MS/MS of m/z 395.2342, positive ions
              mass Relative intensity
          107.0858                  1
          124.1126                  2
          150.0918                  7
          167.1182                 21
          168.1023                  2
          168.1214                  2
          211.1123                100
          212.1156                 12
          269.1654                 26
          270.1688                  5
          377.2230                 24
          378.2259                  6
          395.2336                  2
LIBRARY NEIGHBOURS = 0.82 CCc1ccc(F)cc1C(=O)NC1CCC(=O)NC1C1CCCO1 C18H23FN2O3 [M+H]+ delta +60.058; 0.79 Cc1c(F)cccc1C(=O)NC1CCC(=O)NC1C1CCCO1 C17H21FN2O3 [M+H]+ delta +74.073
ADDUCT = [M+H]+
FORMULA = C24H30N2O3
FRAGMENTS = 377.2230 C24H29N2O2+; 269.1654 C17H21N2O+; 211.1123 C15H15O+; 167.1182 C9H15N2O+; 150.0918 C9H12NO+
RDBE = 11
SMILES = COc1ccc(C(Cc2ccccc2)NC(=O)N2CCC(O)(C3CC3)CC2)cc1
INSTRUMENT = Bruker timsTOF Pro 2
COLLISION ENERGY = 20 eV
CCS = 201.0
